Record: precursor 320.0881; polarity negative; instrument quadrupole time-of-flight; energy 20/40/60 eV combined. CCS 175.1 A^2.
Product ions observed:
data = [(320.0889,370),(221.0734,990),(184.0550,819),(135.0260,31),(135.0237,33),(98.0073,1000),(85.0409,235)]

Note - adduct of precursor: [M-H]-
Calculate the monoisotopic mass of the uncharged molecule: 321.0947
Can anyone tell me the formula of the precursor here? C15H15FN3O2S-
Peak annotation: 221.0734 C11H10FN2O2-, 184.0550 C7H10N3OS-, 135.0260 C8H4FO-, 98.0073 C4H4NS-, 85.0409 C3H5N2O-
What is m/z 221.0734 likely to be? C11H10FN2O2-
What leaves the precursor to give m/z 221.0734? C4H5NS
Give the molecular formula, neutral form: C15H16FN3O2S
How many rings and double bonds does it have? 9
Does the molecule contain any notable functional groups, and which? amide, benzene ring, thiazole, aryl fluoride
Molecular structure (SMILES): Cc1ncc(C(=O)NCCNC(=O)Cc2ccc(F)cc2)s1
Compound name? 2-(4-fluorophenyl)-N-{2-[(2-methyl-1,3-thiazol-5-yl)formamido]ethyl}acetamide
